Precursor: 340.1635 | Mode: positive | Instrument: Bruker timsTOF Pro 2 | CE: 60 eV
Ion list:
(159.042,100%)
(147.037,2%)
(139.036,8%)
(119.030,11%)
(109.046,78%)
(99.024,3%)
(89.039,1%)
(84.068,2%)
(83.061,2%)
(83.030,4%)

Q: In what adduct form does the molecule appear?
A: [M+H]+
Q: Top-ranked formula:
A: C17H20F3N3O
Q: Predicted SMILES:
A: CC(C)(C#N)C(=O)N1CCN(Cc2ccc(C(F)(F)F)cc2)CC1
Q: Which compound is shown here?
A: 2,2-dimethyl-3-oxo-3-(4-{[4-(trifluoromethyl)phenyl]methyl}piperazin-1-yl)propanenitrile
